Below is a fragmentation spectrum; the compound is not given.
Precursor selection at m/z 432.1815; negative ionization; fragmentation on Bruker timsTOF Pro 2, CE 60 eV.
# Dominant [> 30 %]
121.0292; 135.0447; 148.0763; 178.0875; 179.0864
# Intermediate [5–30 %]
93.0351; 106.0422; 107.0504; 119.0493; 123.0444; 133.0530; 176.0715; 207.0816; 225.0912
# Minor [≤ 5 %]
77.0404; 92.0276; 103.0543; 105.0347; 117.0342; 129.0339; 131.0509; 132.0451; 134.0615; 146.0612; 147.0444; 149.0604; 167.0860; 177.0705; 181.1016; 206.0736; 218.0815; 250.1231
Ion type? [M+HCOO]-. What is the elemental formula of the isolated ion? C26H26NO5-. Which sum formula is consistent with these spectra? C25H25NO3. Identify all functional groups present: amide; phenol; benzene ring; morpholine. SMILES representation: O=C(CC(c1ccccc1)c1ccccc1)N1CCOC(c2cccc(O)c2)C1. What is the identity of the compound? 1-[2-(3-hydroxyphenyl)morpholin-4-yl]-3,3-diphenylpropan-1-one.
